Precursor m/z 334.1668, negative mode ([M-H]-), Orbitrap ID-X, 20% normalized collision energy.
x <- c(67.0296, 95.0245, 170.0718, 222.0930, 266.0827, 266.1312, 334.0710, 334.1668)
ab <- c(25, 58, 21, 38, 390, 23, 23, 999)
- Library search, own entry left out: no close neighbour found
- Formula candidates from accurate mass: C11H22F5N5O (-1.1 ppm), C19H21N5O (-1.6 ppm), C16H27F2NO2S (+3.0 ppm), C16H30FNOS2 (-3.6 ppm); 12 CHNOPSFCl formulas within 5 ppm
- What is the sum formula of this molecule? C19H21N5O
- Inferred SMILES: c1ccccc1-c1cnc(N2CCC(C(O)c3ncc[nH]3)CC2)cn1
